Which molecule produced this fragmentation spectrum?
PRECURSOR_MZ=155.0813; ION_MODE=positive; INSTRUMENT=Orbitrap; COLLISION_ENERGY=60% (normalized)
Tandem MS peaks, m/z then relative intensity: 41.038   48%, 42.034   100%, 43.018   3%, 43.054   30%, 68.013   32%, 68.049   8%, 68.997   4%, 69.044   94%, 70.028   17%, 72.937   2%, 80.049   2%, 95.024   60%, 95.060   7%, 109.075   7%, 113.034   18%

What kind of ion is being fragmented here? [M+H]+
Formula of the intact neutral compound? C7H10N2O2
Candidate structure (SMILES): c1(C(=O)O)cnn(C(C)C)c1
